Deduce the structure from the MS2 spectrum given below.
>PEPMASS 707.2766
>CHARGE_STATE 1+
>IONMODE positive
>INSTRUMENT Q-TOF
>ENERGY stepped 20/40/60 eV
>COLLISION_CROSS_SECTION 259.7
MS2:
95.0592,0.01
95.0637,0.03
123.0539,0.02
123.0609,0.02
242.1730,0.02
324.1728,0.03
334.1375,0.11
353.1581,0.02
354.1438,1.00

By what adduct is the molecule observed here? [2M+H]+. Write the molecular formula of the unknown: C17H18F3N3O2. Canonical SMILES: Cn1cc(CC(=O)N2CC(O)CC2c2ccccc2C(F)(F)F)cn1.
